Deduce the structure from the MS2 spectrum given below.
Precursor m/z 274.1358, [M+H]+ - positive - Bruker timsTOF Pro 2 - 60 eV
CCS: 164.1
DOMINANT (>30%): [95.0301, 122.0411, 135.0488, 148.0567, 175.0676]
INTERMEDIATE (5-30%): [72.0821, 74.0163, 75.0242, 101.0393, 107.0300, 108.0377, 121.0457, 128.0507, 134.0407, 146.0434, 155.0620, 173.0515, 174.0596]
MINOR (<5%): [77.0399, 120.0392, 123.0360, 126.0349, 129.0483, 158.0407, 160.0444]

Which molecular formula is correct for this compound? C15H16FN3O
Which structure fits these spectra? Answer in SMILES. O=C(Cc1ccn(-c2ccc(F)cc2)n1)N1CCCC1
